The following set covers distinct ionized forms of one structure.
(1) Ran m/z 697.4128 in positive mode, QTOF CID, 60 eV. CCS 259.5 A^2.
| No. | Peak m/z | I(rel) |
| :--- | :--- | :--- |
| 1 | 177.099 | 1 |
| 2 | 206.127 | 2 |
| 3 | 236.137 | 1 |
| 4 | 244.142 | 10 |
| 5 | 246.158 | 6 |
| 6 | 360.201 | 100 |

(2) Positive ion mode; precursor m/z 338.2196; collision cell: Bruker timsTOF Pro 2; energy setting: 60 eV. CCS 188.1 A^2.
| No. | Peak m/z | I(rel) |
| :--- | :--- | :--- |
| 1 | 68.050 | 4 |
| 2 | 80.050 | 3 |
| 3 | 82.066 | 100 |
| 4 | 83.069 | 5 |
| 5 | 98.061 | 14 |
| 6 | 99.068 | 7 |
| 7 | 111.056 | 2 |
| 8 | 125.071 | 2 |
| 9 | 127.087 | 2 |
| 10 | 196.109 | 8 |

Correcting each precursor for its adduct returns 337.2118 from 697.4128 as [2M+Na]+, 337.2123 from 338.2196 as [M+H]+.
Q: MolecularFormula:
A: C16H27N5O3
Q: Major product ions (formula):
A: from the [2M+Na]+ precursor, 360.201 C16H27N5NaO3+, 246.158 C12H21N3NaO+, 244.142 C12H19N3NaO+
Q: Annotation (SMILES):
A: CN1CCN(C(=O)CCN2CC(O)C(Oc3cnn(C)c3)C2)CC1
